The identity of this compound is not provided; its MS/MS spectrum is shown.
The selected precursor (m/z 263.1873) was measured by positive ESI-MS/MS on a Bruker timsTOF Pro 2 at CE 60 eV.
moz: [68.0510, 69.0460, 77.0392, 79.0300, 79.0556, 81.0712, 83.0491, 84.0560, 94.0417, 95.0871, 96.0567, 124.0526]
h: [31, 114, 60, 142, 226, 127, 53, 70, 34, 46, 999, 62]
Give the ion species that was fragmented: [M+H]+
Monoisotopic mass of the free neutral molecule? 262.1794
Q: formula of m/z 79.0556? C6H7+
Q: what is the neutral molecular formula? C14H22N4O
Calc. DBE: 6
Which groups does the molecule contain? amide, aniline nitrogen, pyrrolidine, pyrazole
Enter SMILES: Nc1ccnn1CC(=O)N1CCCC1C1CCCC1
